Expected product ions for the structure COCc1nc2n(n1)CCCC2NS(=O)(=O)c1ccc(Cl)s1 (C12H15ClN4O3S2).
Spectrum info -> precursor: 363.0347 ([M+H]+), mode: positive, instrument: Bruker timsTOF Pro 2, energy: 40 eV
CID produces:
#Mass|RA|assignment
70.066|16|C4H8N+
83.048|4|
135.080|7|
136.088|18|
149.083|36|
150.091|100|
166.098|18|C8H12N3O+
197.989|4|
204.059|4|
208.063|4|
231.070|16|
267.047|13|
298.029|11|C11H12N3O3S2+
331.009|13|C11H12ClN4O2S2+
